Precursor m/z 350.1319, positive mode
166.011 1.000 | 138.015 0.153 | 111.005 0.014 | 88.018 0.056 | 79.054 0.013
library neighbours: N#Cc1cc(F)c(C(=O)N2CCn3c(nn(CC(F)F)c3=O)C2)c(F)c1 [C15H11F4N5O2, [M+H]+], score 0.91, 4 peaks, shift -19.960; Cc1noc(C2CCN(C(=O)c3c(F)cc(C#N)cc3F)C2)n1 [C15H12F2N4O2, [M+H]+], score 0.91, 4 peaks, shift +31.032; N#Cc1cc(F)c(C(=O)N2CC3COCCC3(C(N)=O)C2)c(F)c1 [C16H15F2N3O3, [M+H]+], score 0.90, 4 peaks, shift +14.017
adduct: [M+H]+
candidate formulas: C11H23Cl2F2N5O (-0.4 ppm), C17H17F2N3O3 (+2.4 ppm), C20H16FN3O2 (+5.6 ppm), C15H17ClFN7 (+8.1 ppm), C10H22F3N5OS2 (+8.1 ppm); 75 CHNOPSFCl formulas within 10 ppm
formula: C17H17F2N3O3
fragments: 166.011 C8H2F2NO+, 138.015 C7H2F2N+
name: (3aR,7aR)-2-(4-cyano-2,6-difluorobenzoyl)-N-methyl-octahydropyrano[3,4-c]pyrrole-7a-carboxamide
smiles: CNC(=O)C12CCOCC1CN(C(=O)c1c(F)cc(C#N)cc1F)C2
instrument: Bruker timsTOF Pro 2
collision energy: 60 eV
ccs: 177.8
